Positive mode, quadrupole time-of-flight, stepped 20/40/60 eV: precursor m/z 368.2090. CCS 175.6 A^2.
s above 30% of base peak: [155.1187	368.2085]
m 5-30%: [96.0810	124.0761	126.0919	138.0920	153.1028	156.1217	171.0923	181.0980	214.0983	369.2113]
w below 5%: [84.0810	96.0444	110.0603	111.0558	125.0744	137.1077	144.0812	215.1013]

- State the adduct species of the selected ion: [M+H]+
- Suggest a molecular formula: C20H25N5O2
- 2D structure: CN1CC2C(CCCN2C(=O)NCCc2ccc(-n3cccn3)cc2)C1=O
